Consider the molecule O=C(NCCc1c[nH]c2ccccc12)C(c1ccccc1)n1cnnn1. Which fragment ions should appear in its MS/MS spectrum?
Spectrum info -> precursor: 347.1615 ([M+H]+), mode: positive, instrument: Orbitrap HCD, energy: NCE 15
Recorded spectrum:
249.138;100 [C17H17N2+]
277.133;81 [C18H17N2O+]
220.112;41
260.106;14 [C18H14NO+]
144.080;12 [C10H10N+]
232.112;8
131.060;6
206.096;5
234.091;2
